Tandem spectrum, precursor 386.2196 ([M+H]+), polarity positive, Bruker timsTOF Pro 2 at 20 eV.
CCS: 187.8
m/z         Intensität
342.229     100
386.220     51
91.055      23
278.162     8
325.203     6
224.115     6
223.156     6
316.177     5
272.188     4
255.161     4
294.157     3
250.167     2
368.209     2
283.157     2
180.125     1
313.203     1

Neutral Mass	385.2114
Formula	C20H27N5O3
Precursor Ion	C20H28N5O3+
Fragments	342.229 C19H28N5O+; 316.177 C16H22N5O2+; 278.162 C13H20N5O2+; 272.188 C15H22N5+; 255.161 C15H19N4+; 224.115 C9H14N5O2+; 223.156 C11H19N4O+; 91.055 C7H7+
Neutral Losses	CO2 (carbon dioxide) to 342.229
Smiles	CCCC(=O)N1CCC(c2n[nH]c(CNC(=O)OCc3ccccc3)n2)CC1
